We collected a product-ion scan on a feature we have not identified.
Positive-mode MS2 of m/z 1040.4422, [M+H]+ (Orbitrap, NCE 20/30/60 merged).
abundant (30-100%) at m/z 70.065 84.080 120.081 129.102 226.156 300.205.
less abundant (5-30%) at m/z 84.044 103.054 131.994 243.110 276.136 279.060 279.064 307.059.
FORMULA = C46H65N13O11S2
NAME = Felypressin
SMILES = NCCCCC(NC(=O)C1CCCN1C(=O)C1CSSCC(N)C(=O)NC(Cc2ccccc2)C(=O)NC(Cc2ccccc2)C(=O)NC(CCC(N)=O)C(=O)NC(CC(N)=O)C(=O)N1)C(=O)NCC(N)=O
